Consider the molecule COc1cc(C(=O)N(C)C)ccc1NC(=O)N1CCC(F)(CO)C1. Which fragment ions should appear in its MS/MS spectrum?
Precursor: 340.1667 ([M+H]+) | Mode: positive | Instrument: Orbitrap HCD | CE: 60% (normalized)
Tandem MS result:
[(55.054, 0.14),(70.065, 0.17),(72.044, 1.00),(73.044, 0.26),(82.065, 0.32),(120.081, 0.18),(146.060, 0.10),(176.034, 0.45)]
